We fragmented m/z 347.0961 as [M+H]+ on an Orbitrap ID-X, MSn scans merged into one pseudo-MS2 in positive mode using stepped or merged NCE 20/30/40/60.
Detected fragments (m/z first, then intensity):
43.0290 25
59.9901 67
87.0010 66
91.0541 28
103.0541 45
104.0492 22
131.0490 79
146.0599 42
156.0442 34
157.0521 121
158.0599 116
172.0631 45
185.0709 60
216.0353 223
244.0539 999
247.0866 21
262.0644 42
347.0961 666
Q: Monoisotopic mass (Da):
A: 346.0888
Q: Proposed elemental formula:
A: C19H14N4OS
Q: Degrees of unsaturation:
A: 15
Q: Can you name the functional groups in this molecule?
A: thioether, benzene ring, furan
Q: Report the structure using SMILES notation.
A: c12ccccc1c(C)c(-c1nnc3n1N=C(c1ccccc1)CS3)o2
